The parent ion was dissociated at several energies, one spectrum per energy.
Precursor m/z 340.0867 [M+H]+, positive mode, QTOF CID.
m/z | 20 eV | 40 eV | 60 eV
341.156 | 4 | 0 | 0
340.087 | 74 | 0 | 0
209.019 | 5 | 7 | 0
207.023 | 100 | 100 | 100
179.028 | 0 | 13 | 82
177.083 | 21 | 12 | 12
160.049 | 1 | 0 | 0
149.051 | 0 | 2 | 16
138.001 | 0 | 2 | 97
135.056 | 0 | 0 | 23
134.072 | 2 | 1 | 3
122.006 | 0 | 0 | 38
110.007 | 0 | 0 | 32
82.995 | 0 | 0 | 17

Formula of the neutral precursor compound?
C16H13N5O2S
Structure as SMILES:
c1(C(=O)Nc2nc3ccccc3[nH]2)sc2ncn(C)c(=O)c2c1C
